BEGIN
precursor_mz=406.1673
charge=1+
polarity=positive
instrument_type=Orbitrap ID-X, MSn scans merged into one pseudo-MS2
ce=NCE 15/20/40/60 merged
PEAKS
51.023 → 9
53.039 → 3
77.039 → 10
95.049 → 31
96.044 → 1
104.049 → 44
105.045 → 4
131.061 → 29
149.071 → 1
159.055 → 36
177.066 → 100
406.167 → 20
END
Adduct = [M+H]+
Formula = C22H20FN5O2
Fragments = 159.055 C9H7N2O+, 131.061 C8H7N2+, 95.049 C6H7O+
Diagnostic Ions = 77.039 = phenyl
Smiles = C1(c2nc(-c3cccc(F)c3)no2)CCCN(C(=O)c2cc(C)cc3cn[nH]c23)C1
